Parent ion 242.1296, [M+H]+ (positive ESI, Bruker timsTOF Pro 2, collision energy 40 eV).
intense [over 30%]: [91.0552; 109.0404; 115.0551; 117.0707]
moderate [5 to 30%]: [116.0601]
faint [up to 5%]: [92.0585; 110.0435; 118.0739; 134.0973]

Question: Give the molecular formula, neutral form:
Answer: C14H15N3O
Question: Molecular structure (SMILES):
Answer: Cc1cc(C(=O)NCC2Cc3ccccc32)[nH]n1
